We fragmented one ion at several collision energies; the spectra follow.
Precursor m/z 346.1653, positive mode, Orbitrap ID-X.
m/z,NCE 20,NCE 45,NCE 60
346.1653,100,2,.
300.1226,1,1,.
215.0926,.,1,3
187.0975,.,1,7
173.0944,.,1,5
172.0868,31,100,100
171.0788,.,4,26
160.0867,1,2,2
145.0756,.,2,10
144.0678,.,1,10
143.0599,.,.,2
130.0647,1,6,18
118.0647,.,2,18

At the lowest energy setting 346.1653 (C20H20N5O+) is the base peak; at the highest, 172.0868 (C10H10N3+) is.
adduct: [M+H]+
formula: C20H19N5O
smiles: Cn1nccc1-c1ccc(CNC(=O)Cn2ccc3ccccc32)cn1
